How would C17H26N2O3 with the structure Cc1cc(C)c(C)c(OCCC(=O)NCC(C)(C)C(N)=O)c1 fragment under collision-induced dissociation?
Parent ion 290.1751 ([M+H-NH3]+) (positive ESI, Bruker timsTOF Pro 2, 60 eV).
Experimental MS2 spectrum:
77.039:141 91.055:666 103.054:121 104.062:156 117.070:173 119.086:999 149.096:98
